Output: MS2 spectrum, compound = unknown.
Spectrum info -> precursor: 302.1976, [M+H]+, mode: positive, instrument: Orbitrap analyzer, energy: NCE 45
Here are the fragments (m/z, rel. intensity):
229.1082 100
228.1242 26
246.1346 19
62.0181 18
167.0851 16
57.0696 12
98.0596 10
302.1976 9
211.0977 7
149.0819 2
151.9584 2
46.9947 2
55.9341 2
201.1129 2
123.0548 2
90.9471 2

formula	C16H23N5O
smiles	Cn1c(N2CCC(C(=O)NC(C)(C)C)C2)nc2cccnc21
